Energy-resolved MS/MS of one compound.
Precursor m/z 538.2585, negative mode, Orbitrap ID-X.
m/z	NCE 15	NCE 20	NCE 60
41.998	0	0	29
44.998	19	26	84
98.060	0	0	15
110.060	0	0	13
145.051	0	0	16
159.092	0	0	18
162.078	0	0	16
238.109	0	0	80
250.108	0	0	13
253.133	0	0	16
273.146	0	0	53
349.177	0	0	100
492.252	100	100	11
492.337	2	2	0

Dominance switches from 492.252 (C29H30N7O-) to 349.177 (C19H21N6O-) across the collision energy range.
1. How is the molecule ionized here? [M+HCOO]-
2. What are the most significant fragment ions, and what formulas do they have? 492.252 C29H30N7O-, 349.177 C19H21N6O-, 273.146 C13H17N6O-, 253.133 C16H17N2O-, 250.108 C14H12N5-, 238.109 C13H12N5-, 162.078 C7H8N5-, 159.092 C10H11N2-
3. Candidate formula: C29H31N7O
4. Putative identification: 1-{3,4-DIMETHYL-2-PHENYL-2H-PYRAZOLO[3,4-D]PYRIDAZIN-7-YL}-N-[2-(1H-INDOL-3-YL)ETHYL]PIPERIDINE-4-CARBOXAMIDE
5. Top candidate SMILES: Cc1nnc(N2CCC(C(=O)NCCc3c[nH]c4ccccc34)CC2)c2nn(-c3ccccc3)c(C)c12
